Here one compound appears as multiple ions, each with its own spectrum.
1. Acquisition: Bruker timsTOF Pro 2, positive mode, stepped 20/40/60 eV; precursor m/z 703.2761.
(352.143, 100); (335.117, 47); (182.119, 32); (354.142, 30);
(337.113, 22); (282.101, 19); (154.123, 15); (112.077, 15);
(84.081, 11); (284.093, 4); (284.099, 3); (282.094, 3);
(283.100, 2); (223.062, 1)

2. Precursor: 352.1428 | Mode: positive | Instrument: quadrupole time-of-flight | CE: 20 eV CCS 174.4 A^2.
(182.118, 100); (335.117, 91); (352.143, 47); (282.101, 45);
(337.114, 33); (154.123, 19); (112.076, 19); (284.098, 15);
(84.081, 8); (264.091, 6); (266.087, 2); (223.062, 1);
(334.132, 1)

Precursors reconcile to 351.1344 from 703.2761 as [2M+H]+, 351.1355 from 352.1428 as [M+H]+.
Neutral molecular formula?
C17H22ClN3O3
Key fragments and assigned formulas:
from the [2M+H]+ precursor, 352.143 C17H23ClN3O3+, 282.101 C13H17ClN3O2+, 182.119 C10H16NO2+, 154.123 C9H16NO+, 112.077 C6H10NO+
Which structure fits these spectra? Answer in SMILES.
CC(C)C(=O)N1CCCC(C(=O)Nc2ccc(Cl)c(C(N)=O)c2)C1
